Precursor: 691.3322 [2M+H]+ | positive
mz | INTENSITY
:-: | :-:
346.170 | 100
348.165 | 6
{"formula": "C17H23N5OS", "precursor_ion": "C34H47N10O2S2+", "fragments": "346.170 C17H24N5OS+", "instrument": "Bruker timsTOF Pro 2", "collision_energy": "20 eV", "ccs": "259.2"}
